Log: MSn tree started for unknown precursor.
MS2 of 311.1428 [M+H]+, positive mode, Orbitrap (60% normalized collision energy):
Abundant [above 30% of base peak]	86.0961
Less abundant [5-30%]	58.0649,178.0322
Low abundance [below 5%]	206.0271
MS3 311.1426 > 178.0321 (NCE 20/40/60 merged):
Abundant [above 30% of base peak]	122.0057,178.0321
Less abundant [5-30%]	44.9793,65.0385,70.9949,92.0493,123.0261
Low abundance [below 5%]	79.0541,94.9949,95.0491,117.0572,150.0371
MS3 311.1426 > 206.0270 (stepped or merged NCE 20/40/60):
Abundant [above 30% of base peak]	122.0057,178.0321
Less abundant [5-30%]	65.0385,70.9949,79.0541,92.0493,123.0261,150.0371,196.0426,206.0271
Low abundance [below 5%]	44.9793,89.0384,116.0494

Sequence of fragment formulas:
C15H23N2O3S+ -(C6H15NO2)-> C9H8NOS+
C15H23N2O3S+ -(C5H15NO)-> C10H8NO2S+
{"formula": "C15H22N2O3S", "smiles": "O=C(CN(CC)CC)Nc1sc2c(c1C(=O)OC)CCC2"}
